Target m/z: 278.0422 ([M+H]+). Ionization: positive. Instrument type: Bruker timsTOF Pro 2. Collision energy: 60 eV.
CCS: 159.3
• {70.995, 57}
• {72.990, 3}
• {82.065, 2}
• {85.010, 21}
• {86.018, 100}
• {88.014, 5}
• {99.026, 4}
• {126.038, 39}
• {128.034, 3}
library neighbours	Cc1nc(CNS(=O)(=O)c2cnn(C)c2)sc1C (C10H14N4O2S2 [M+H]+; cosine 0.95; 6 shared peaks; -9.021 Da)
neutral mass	277.0344
candidate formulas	C12H11N3OS2 (+2.1 ppm), C7H3F4N7O (+5.1 ppm), C7H13ClFNO7 (-5.5 ppm), C7H11F3NO5P (+8.0 ppm); 48 CHNOPSFCl formulas within 10 ppm
formula	C12H11N3OS2
fragments	126.038 C6H8NS+
smiles	Cc1nc(Cn2cnc3sccc3c2=O)sc1C
name	3-[(4,5-dimethyl-1,3-thiazol-2-yl)methyl]-3H,4H-thieno[2,3-d]pyrimidin-4-one
